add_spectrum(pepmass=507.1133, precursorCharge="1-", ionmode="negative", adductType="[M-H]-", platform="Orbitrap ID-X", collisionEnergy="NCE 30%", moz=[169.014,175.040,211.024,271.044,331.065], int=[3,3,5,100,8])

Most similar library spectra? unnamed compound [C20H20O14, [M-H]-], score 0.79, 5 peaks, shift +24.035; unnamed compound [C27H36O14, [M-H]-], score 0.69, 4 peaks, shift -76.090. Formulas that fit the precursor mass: C23H24O13 (-2.2 ppm), C15H25ClF4N8OS2 (-2.3 ppm), C18H21FN10O3S2 (-3.5 ppm), C25H19ClF2N6O2 (-4.0 ppm); 278 CHNOPSFCl formulas within 5 ppm. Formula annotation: C23H24O13. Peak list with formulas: 331.065 C13H15O10-, 271.044 C11H11O8-, 211.024 C9H7O6-. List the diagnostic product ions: 169.014 = gallate. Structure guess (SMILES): O=C(OCC1OC(OC2CCC(=O)c3c(O)ccc(O)c32)C(O)C(O)C1O)c1cc(O)c(O)c(O)c1.
